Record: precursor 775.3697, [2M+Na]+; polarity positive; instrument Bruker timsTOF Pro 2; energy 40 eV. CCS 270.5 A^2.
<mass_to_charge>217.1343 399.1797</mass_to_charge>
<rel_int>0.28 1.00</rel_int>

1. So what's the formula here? C22H24N4O2
2. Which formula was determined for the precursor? C44H48N8NaO4+
3. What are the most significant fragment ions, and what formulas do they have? 399.1797 C22H24N4NaO2+; 217.1343 C13H17N2O+
4. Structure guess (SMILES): Cc1ccccc1-c1nc(CN(C)C2CCN(Cc3ccccc3)C2=O)no1
5. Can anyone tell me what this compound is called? 1-benzyl-3-[methyl({[5-(2-methylphenyl)-1,2,4-oxadiazol-3-yl]methyl})amino]pyrrolidin-2-one
